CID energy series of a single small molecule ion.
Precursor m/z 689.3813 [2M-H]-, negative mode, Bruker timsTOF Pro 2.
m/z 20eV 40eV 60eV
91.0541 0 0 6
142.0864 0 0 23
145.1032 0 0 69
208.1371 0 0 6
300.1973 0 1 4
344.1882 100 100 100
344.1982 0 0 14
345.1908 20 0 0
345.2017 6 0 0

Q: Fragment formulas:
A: 344.1882 C20H26NO4-; 145.1032 C11H13-; 142.0864 C7H12NO2-
Q: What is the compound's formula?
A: C20H27NO4
Q: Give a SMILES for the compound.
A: CC1(C(=O)N2CCC(Cc3ccccc3C(=O)O)CC2)CCCOC1
